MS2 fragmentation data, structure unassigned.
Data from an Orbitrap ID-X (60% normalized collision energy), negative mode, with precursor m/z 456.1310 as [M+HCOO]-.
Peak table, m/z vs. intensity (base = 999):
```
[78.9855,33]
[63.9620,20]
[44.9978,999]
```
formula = C17H24F3NO5S
smiles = CN(C1c2cc(OCCCC(F)(F)F)ccc2OC(C)(C)C1O)S(C)(=O)=O
